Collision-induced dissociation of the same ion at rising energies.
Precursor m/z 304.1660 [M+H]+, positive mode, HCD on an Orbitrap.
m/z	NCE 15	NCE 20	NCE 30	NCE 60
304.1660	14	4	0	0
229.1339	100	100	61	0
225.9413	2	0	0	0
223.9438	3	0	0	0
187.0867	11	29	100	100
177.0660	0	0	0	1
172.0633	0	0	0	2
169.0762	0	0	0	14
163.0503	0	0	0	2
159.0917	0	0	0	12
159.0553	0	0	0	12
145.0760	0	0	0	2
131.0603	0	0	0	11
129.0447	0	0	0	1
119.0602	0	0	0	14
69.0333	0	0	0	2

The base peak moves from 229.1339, C14H17N2O+, at the lowest energy to 187.0867, C11H11N2O+, at the highest.
FRAGMENTS: 229.1339 C14H17N2O+; 187.0867 C11H11N2O+; 169.0762 C11H9N2+; 159.0917 C10H11N2+; 159.0553 C9H7N2O+; 131.0603 C8H7N2+; 119.0602 C7H7N2+
FORMULA: C16H21N3O3
CLASS: Diazanaphthalenes / Benzodiazines
SMILES: CCCn1c(=O)c(CCCOC(=O)NC)nc2ccccc21
NAME: Bamaquimast
